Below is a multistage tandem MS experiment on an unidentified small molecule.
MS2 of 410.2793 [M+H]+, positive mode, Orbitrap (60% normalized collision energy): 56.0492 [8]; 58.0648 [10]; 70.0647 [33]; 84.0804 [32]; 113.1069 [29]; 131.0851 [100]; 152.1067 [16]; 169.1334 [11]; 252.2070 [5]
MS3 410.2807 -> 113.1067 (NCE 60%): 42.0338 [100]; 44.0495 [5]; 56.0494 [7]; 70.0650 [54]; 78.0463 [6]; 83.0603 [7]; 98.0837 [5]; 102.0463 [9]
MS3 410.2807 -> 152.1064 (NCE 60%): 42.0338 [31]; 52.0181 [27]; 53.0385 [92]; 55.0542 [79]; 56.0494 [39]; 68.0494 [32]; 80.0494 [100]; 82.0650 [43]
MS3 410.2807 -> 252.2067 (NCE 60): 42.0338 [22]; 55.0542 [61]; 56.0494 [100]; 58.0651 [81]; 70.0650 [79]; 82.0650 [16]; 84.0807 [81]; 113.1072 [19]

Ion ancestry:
C25H36N3O2+ -(C19H23NO2)-> C6H13N2+
C25H36N3O2+ -(C16H22N2O)-> C9H14NO+
C25H36N3O2+ -(C11H10O)-> C14H26N3O+
Composition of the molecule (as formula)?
C25H35N3O2
Structure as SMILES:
CN1CCN(CC#CCOC2CCN(C(=O)C3CCCc4ccccc43)CC2)CC1
